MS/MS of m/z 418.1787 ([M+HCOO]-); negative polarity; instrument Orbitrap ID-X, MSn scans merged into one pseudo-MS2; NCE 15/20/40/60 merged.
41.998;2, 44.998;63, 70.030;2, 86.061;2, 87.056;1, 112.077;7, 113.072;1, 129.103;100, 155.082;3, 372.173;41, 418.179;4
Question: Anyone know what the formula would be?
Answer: C20H24FN3O3
Question: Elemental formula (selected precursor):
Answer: C21H25FN3O5-
Question: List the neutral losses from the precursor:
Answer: CH2O2 (formic acid from the adduct) to 372.173
Question: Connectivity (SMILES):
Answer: CCCNC(=O)C(C)NC(=O)NCc1cccc(Oc2ccccc2F)c1
